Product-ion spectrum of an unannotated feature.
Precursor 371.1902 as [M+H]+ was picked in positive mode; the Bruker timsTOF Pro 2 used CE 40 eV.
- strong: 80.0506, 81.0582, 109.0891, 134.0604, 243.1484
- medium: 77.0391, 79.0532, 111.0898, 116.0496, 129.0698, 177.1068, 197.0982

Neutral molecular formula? C20H26N4OS. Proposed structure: CN(Cc1nccs1)C1CC12CCN(Cc1cccc(C(N)=O)c1)CC2.
